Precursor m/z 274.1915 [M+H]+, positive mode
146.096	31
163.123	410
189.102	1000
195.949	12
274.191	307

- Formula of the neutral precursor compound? C16H23N3O
- Fragment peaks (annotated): 189.102 C11H13N2O+, 163.123 C10H15N2+, 146.096 C10H12N+
- Can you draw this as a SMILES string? c1cccc(C2CCN(C(=O)NC3CCCC3)CC2)n1
- Instrument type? Orbitrap ID-X
- Which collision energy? NCE 20
